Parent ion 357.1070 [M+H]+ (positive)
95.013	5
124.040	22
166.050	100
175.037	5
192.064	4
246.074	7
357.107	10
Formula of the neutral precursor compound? C16H15F3N2O4. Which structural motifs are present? amide, benzene ring, furan, trifluoromethyl. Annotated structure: O=C(CCNC(=O)c1ccco1)NCc1ccccc1OC(F)(F)F. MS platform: Bruker timsTOF Pro 2. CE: 20 eV.
